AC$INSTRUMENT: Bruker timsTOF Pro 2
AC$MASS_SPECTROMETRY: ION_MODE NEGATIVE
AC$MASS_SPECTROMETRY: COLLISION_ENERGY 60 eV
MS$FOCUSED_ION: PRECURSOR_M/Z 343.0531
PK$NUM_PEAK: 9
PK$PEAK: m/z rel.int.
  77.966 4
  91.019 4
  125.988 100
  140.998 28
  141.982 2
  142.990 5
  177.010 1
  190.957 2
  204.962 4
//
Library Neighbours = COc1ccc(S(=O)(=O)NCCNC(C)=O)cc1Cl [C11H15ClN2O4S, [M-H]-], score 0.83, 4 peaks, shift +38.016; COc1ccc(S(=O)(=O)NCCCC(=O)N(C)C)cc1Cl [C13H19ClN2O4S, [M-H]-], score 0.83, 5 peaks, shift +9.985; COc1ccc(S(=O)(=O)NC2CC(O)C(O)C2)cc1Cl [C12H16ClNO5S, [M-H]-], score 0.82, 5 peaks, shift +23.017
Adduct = [M-H]-
Neutral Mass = 344.0598
Candidate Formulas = C14H17ClN2O4S (+1.8 ppm), C11H15ClF2N2O6 (+5.0 ppm), C12H14ClFN6OS (-5.4 ppm), C13H12N8S2 (-6.6 ppm), C7H17ClF3N4O4P (-7.1 ppm); 123 CHNOPSFCl formulas within 10 ppm
Formula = C14H17ClN2O4S
Precursor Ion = C14H16ClN2O4S-
Smiles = CN(C)C(CNS(=O)(=O)c1ccc(Cl)c(O)c1)c1ccco1
Name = 4-chloro-N-[2-(dimethylamino)-2-(furan-2-yl)ethyl]-3-hydroxybenzene-1-sulfonamide
